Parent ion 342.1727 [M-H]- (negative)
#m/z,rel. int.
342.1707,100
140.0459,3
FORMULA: C21H21N5
PRECURSOR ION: C21H20N5-
INSTRUMENT: Orbitrap ID-X
COLLISION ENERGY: 20% (normalized)
